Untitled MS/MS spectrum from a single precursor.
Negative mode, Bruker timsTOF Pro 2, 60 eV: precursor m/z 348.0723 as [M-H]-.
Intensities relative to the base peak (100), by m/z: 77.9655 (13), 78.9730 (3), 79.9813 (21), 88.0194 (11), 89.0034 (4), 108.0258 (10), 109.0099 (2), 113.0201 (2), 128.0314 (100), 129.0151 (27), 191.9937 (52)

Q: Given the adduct [M-H]-, what is the neutral mass? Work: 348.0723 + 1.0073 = 349.0796 Da.
Mass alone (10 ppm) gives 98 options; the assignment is C14H17F2NO5S, error +0.1 ppm, RDBE 6.
Explained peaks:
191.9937 C6H4F2NO2S-, loss of C8H12O3
79.9813 H2NO2S-, loss of C14H14F2O3
78.9730 HNO2S-, loss of C14H15F2O3
77.9655 NO2S-, loss of C14H16F2O3
Each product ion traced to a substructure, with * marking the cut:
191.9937 *NS(=O)(=O)c1ccc(F)c(F)c1
79.9813 *NS(*)(=O)=O
78.9730 *NS(*)(=O)=O
77.9655 *NS(*)(=O)=O
The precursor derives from 3-(3,4-difluorobenzenesulfonamido)-2-(oxan-4-yl)propanoic acid (C14H17F2NO5S), SMILES O=C(O)C(CNS(=O)(=O)c1ccc(F)c(F)c1)C1CCOCC1.
